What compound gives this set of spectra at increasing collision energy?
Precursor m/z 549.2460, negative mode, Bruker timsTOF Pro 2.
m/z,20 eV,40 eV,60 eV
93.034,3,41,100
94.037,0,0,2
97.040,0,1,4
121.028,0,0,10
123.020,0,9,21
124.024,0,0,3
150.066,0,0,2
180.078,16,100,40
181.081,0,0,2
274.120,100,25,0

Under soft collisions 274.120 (C14H16N3O3-) leads; under hard collisions 93.034 (C6H5O-) leads.
Q: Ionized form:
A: [2M-H]-
Q: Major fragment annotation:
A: 274.120 C14H16N3O3-, 180.078 C8H10N3O2-, 123.020 C5H3N2O2-, 93.034 C6H5O-
Q: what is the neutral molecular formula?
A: C14H17N3O3
Q: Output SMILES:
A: Cc1n[nH]c(C(=O)NC(C)COc2ccccc2)c1O
